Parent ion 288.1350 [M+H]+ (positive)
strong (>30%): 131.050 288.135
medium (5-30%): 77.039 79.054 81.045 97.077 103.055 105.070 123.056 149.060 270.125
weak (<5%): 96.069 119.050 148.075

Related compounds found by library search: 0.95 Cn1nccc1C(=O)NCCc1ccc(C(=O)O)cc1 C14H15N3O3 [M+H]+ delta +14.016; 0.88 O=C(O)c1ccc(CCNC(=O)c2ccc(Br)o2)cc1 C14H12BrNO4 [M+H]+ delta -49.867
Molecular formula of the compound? C15H17N3O3
Fragment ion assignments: 270.125 C15H16N3O2+, 131.050 C9H7O+, 123.056 C6H7N2O+, 103.055 C8H7+, 97.077 C5H9N2+
Diagnostic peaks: 77.039 = phenyl
rdbe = 9
Predicted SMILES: Cc1cc(C(=O)NCCc2ccc(C(=O)O)cc2)n(C)n1
Name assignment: 4-{2-[(1,3-dimethyl-1H-pyrazol-5-yl)formamido]ethyl}benzoic acid
Instrument: Bruker timsTOF Pro 2
Energy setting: 20/40/60 eV combined
CCS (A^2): 166.7
